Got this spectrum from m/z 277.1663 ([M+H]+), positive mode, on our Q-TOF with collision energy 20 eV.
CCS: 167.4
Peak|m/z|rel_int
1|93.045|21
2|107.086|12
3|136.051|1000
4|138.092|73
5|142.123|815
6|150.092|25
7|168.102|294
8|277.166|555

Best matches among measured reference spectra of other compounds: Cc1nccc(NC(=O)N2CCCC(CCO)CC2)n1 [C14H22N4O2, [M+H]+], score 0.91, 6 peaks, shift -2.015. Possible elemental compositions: C14H20N4O2 (+1.4 ppm), C11H21FN4O3 (-2.7 ppm), C14H28OS2 (+3.1 ppm), C12H25N2O3P (-4.5 ppm), C9H20F4N4O (+6.2 ppm); 8 CHNOPSFCl formulas within 10 ppm. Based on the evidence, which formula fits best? C14H20N4O2. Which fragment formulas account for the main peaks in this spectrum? 168.102 C9H14NO2+, 142.123 C8H16NO+, 138.092 C8H12NO+, 136.051 C6H6N3O+. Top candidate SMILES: O=C(NCc1ncccn1)N1CCC2(CCOCC2)C1.
